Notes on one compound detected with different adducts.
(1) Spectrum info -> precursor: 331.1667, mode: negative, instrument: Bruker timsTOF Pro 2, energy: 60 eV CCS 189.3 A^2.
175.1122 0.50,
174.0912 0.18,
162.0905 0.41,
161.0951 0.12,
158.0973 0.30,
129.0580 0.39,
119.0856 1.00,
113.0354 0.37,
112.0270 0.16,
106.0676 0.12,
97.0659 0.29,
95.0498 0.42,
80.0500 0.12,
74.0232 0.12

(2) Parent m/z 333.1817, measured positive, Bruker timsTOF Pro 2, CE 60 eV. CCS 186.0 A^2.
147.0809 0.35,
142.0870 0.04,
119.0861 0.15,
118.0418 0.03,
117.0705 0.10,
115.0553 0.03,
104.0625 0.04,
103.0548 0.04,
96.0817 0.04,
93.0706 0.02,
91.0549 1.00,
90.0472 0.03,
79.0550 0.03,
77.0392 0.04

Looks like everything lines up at 332.1740 from 331.1667 as [M-H]-, 332.1744 from 333.1817 as [M+H]+ neutral.
formula: C18H24N2O4
fragments: from the [M+H]+ precursor, 147.0809 C10H11O+, 119.0861 C9H11+, 117.0705 C9H9+, 91.0549 C7H7+, 77.0392 C6H5+
smiles: CCCc1ccc(C(=O)NC2CCCCN(CC(=O)O)C2=O)cc1
